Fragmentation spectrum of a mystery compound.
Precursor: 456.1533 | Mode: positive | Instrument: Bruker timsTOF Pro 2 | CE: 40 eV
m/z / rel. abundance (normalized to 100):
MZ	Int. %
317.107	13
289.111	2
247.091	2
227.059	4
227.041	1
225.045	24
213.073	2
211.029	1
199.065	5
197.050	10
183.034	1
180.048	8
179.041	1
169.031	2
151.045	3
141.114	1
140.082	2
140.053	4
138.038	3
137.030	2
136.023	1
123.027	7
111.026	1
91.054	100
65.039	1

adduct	[M+H]+
fragments	317.107 C15H17N4O2S+, 197.050 C7H9N4OS+, 91.054 C7H7+
formula	C22H25N5O2S2
rdbe	13
smiles	O=C(CSc1nnc(N2CCOCC2)n1Cc1ccccc1)N1CCc2sccc2C1
